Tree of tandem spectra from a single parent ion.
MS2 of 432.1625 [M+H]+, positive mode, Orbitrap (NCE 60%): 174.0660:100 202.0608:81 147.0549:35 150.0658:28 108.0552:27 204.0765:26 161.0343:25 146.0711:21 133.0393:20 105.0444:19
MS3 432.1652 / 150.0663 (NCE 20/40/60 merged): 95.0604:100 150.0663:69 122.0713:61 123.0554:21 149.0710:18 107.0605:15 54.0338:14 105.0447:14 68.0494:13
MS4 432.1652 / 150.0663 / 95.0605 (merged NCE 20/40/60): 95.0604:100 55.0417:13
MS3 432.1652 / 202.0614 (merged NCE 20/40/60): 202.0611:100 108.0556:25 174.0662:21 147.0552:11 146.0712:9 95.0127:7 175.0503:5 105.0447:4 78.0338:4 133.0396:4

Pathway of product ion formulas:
C21H21F3N5O2+, minus C11H13F3N2 gives C10H8N3O2+
Formula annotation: C21H20F3N5O2
SMILES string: Cn1cc(-n2cc(C(=O)N3CCN(c4cccc(C(F)(F)F)c4)CC3)ccc2=O)cn1
